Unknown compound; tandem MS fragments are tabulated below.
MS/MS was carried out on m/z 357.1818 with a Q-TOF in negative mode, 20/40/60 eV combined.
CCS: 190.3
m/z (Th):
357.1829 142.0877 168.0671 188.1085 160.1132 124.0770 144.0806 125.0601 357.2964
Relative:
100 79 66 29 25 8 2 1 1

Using [M-H]-, the arithmetic 357.1818 + 1.0073 gives 358.1891 Da for M.
Formula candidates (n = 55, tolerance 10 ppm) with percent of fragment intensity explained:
C20H26N2O4 -0.5 ppm, 100%
C15H27ClN6O2 +1.9 ppm, 100%
C14H27N6O3P +2.4 ppm, 100%
C16H22N8O2 +7.0 ppm, 100%
Fragments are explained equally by C20H26N2O4 and C16H22N8O2; identified formula C20H26N2O4 (-0.5 ppm, RDBE 9).
Here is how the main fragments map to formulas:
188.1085 C12H14NO-, loss of C8H11NO3
168.0671 C8H10NO3-, loss of C12H15NO
160.1132 C11H14N-, loss of C9H11NO4
142.0877 C7H12NO2-, loss of C13H13NO2
124.0770 C7H10NO-, loss of C13H15NO3
Proposed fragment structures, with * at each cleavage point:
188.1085 *C1CCN(c2ccc(C)c(C)c2)C1=O
168.0671 *C(=O)NC1CCC(C(=O)O)CC1
142.0877 *NC1CCC(C(=O)O)CC1
Verdict: OC(=O)C1CCC(NC(=O)C2CCN(c3ccc(C)c(C)c3)C2=O)CC1 (formula C20H26N2O4).
No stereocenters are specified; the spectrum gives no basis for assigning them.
